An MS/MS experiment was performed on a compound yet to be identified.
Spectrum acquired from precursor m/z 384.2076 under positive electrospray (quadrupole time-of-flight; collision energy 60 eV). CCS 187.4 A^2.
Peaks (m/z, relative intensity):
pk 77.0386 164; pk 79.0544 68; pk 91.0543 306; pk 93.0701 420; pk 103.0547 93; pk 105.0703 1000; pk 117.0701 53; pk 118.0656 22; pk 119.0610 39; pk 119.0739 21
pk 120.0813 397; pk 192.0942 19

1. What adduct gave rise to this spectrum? [M+H]+
2. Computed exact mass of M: 383.1998
3. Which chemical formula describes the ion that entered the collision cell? C25H26N3O+
4. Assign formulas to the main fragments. 120.0813 C8H10N+; 105.0703 C8H9+; 93.0701 C7H9+
5. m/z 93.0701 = C7H9+
6. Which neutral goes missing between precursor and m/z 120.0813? C17H16N2O
7. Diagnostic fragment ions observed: 91.0543 = benzyl/tropylium, 77.0386 = phenyl
8. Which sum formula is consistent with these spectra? C25H25N3O
9. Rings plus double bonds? 15
10. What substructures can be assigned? amide; benzene ring; imidazole
11. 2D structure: CC(CC(=O)NCc1ccc(Cn2cnc3ccccc32)cc1)c1ccccc1
